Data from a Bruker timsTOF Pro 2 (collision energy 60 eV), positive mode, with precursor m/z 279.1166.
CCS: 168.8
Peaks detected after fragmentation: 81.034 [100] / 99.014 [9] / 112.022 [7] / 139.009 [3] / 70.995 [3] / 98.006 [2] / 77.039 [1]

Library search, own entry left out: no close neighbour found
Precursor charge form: [M+H]+
Molecule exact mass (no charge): 278.1089
Candidate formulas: C14H18N2O2S (+1.5 ppm), C12H23O3PS (-4.4 ppm), C9H18F4N2OS (+6.2 ppm), C15H19O3P (+7.7 ppm); 27 CHNOPSFCl formulas within 10 ppm
Formula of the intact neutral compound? C14H18N2O2S
Present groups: amide, furan, thiazole
2D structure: CC(C)Cc1csc(CC(=O)NCc2ccco2)n1
